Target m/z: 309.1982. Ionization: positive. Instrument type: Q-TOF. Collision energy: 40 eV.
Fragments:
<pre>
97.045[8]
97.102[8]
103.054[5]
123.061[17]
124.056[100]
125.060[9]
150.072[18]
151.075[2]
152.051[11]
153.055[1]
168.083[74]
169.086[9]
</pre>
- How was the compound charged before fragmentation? [M+H]+
- What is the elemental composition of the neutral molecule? C17H25FN2O2
- Exercise: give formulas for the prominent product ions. 168.083 C9H11FNO+; 152.051 C8H7FNO+; 150.072 C9H9FN+; 124.056 C7H7FN+; 123.061 C8H8F+; 97.102 C7H13+; 97.045 C6H6F+
- Structure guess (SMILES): CC1CCCCC1OCCNC(C(N)=O)c1ccc(F)cc1
